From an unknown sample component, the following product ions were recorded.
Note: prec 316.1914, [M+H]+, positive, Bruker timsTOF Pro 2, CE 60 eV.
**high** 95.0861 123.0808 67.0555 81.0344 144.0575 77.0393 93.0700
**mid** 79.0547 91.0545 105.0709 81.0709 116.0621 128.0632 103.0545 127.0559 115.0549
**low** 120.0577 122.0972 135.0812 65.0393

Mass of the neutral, [M+H]+ basis: 316.1914 - 1.0073 = 315.1841 Da
There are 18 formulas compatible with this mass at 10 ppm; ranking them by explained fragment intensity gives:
C19H25NO3 +2.2 ppm, 100%
C12H22FN7O2 +7.1 ppm, 98%
C14H23F2N5O -9.3 ppm, 98%
C13H26N5O2P +5.4 ppm, 96%
The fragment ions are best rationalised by C19H25NO3 (delta +2.2 ppm, RDBE 8).
Product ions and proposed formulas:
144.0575 C10H8O+, loss of C9H18NO2
123.0808 C8H11O+, loss of C11H15NO2
95.0861 C7H11+, loss of C12H15NO3
93.0700 C7H9+, loss of C12H17NO3
81.0344 C5H5O+, loss of C14H21NO2
77.0393 C6H5+, loss of C13H21NO3; phenyl
67.0555 C5H7+, loss of C14H19NO3
Fragment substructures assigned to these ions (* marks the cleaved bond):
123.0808 *C(=O)C=C1CCCCC1
95.0861 *C=C1CCCCC1
93.0700 *C=C1CCCCC1
77.0393 *c1cccc(*)c1
Solution: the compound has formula C19H25NO3 and SMILES COc1cccc(C2CC(O)CN2C(=O)C=C2CCCCC2)c1.
